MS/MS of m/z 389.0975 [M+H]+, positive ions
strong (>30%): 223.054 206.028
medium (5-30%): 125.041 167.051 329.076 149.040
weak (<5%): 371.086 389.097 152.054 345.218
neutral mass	388.0893
candidate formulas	C19H17FN2O4S (+2.4 ppm), C15H21F4O3PS (+4.4 ppm), C15H23ClF2O5S (-5.3 ppm), C19H18ClFN4S (-5.8 ppm), C15H10F6N6 (+8.0 ppm); 183 CHNOPSFCl formulas within 10 ppm
formula	C19H17FN2O4S
smiles	N1C(=O)C(C)Sc2ccc(C(=O)NC(CC(=O)O)c3ccc(F)cc3)cc21
instrument	Bruker timsTOF Pro 2
collision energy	20 eV
ccs	195.8
